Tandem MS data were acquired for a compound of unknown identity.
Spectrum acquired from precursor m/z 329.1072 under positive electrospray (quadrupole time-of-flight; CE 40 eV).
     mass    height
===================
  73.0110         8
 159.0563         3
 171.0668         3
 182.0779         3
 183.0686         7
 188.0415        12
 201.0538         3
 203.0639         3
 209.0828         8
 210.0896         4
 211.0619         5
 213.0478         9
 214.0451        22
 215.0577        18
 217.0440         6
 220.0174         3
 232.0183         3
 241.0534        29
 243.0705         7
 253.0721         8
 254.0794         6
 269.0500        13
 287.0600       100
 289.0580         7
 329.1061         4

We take [M+H]+, so the intact neutral weighs 329.1072 - 1.0073 = 328.0999 Da.
There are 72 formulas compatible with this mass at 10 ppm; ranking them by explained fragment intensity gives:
C16H16N4O2S +1.6 ppm, 84%
C9H19ClFN6O2P +6.0 ppm, 78%
C14H10F2N8 +0.8 ppm, 76%
C11H16F4N4OS +5.6 ppm, 76%
C15H20O6S +5.7 ppm, 75%
Top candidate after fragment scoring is C16H16N4O2S at +1.6 ppm with RDBE 11.
Top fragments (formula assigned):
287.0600 C13H11N4O2S+, loss of propene (C3H6)
269.0500 C13H9N4OS+, loss of C3H8O
243.0705 C12H11N4S+, loss of C4H6O2
Structure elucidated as Cc1cnc(C=Cc2cc(C(=O)O)c3cnn(C(C)C)c3n2)s1; its formula is C16H16N4O2S.
